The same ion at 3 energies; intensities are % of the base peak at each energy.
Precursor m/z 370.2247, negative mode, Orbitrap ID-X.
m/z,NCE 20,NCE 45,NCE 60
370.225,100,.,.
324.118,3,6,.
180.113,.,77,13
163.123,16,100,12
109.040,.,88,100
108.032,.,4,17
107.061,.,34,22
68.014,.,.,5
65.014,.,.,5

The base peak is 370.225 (C20H28N5O2-) when the collision energy is low and 109.040 (C5H5N2O-) when it is high.
Question: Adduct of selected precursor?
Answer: [M-H]-
Question: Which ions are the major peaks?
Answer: 180.113 C9H14N3O-, 163.123 C10H15N2-, 109.040 C5H5N2O-, 107.061 C6H7N2-
Question: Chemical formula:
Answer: C20H29N5O2
Question: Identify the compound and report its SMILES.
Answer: CCC(C)n1ncc(C(=O)Nc2ccnc(OCCN(C)C)c2)c1C1CC1
